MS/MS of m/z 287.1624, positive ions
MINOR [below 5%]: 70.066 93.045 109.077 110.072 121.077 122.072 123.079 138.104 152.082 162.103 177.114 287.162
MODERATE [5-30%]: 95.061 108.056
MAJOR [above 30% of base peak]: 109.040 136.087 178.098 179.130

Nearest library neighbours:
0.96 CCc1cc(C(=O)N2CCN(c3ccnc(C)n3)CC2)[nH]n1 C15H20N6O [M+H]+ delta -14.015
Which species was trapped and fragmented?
[M+H]+
Neutral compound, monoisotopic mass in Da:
286.1542
Formula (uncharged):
C14H18N6O
SMILES:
c1c(C)n[nH]c1C(=O)N1CCN(c2ccnc(C)n2)CC1
Which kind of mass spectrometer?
Bruker timsTOF Pro 2
Energy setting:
40 eV
Collision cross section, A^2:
173.6
